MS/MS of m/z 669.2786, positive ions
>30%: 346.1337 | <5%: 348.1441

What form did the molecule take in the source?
[2M+Na]+
Provide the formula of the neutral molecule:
C16H19F2N3O2
Instrument:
Bruker timsTOF Pro 2
CE:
stepped 20/40/60 eV
Collision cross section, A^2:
245.4
